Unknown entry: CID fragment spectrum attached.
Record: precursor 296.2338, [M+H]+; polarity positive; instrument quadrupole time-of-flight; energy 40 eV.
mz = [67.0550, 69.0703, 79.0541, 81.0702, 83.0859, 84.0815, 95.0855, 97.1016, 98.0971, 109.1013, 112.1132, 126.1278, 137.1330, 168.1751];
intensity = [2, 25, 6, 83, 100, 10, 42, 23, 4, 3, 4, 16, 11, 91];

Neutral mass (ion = [M+H]+): 296.2338 - 1.0073 = 295.2265 Da.
The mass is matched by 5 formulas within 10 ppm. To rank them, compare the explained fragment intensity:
C16H29N3O2 +1.9 ppm, 99%
C9H29N9S -0.5 ppm, 42%
C9H26FN9O +7.1 ppm, 42%
For C16H29N3O2, m/z 168.1751 corresponds to C11H22N+; C9H29N9S offers no such fragment.
Taking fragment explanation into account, C16H29N3O2 ranks highest (+1.9 ppm; RDBE 4).
Top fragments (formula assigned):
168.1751 C11H22N+, loss of C5H8N2O2
126.1278 C8H16N+, loss of C8H14N2O2
97.1016 C7H13+, loss of C9H17N3O2
95.0855 C7H11+, loss of C9H19N3O2
83.0859 C6H11+, loss of C10H19N3O2
81.0702 C6H9+, loss of C10H21N3O2
69.0703 C5H9+, loss of C11H21N3O2
The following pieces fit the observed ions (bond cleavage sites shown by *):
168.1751 *CNC1CC(C)CCC1C(C)C
126.1278 *CNC1CC(C)CCC1*
97.1016 *C1CCC(C)CC1*
95.0855 *C1CCC(C)CC1*
The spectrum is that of N-{[3-(1-methoxyethyl)-1,2,4-oxadiazol-5-yl]methyl}-5-methyl-2-(propan-2-yl)cyclohexan-1-amine, C16H29N3O2, SMILES COC(C)c1noc(CNC2CC(C)CCC2C(C)C)n1.
